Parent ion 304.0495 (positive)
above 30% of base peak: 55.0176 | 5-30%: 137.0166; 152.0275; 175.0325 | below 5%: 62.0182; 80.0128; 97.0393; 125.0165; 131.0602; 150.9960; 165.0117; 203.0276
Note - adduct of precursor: [M+H]+. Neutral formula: C12H9N5O3S. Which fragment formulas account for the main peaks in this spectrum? 165.0117 C7H5N2OS+, 137.0166 C6H5N2S+, 125.0165 C5H5N2S+, 80.0128 C4H2NO+. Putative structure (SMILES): n1c(Cn2nc(C(N)=O)ccc2=O)cc(=O)n2ccsc12. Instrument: Orbitrap ID-X. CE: NCE 60%.
